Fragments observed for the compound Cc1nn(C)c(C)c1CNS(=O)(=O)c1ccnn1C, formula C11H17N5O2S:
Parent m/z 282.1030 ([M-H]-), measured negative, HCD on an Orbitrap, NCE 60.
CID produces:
abundant (above 30% of base peak) at m/z 77.965 [NO2S-], 160.018 [C4H6N3O2S-].
less abundant (5-30%) at m/z 81.033, 96.056.
low abundance (below 5%) at m/z 63.962 [O2S-], 81.045 [C4H5N2-].
